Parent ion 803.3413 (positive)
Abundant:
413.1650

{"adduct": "[2M+Na]+", "formula": "C21H24F2N2O3", "instrument": "Bruker timsTOF Pro 2", "collision_energy": "60 eV", "ccs": "279.6"}
